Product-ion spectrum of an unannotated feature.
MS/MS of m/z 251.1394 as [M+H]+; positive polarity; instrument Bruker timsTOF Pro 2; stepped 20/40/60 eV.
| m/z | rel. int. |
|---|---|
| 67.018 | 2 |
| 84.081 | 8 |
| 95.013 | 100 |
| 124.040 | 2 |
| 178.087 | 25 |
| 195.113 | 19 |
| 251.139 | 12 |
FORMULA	C13H18N2O3
SMILES	CCC(=O)NC1CCN(C(=O)c2ccoc2)CC1
